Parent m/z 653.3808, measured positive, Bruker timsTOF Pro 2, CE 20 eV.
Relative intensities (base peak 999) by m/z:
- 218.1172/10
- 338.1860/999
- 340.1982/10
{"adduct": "[2M+Na]+", "neutral_mass": "315.1947", "formula": "C18H25N3O2", "smiles": "Cc1nn(CCO)c(C)c1CN1CC(C)(C)Oc2ccccc21"}
